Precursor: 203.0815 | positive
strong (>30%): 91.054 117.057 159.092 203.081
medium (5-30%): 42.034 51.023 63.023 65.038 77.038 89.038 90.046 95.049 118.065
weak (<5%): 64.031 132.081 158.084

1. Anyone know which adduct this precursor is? [M+H]+
2. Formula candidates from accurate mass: C11H10N2O2 (0.0 ppm), C6H11ClN6 (+4.2 ppm), C6H13F3N2S (-4.6 ppm); 4 CHNOPSFCl formulas within 5 ppm
3. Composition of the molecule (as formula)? C11H10N2O2
4. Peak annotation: 159.092 C10H11N2+; 95.049 C6H7O+; 89.038 C7H5+
5. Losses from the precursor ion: CO2 (carbon dioxide) to 159.092
6. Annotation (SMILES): Cc1ccnn1-c1ccc(C(=O)O)cc1
7. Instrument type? Orbitrap ID-X, MSn scans merged into one pseudo-MS2
8. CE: NCE 20/40/45/60 merged
